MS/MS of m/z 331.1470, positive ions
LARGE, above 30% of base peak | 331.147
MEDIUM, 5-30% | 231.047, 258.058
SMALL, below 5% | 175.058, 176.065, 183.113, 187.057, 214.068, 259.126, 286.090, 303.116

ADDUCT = [M+H]+
FORMULA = C18H22N2O2S
SMILES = c1(C(C#N)(CCN(C)C)C(=O)OCC)csc2ccc(C)cc12
INSTRUMENT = Orbitrap ID-X
COLLISION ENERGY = NCE 20%
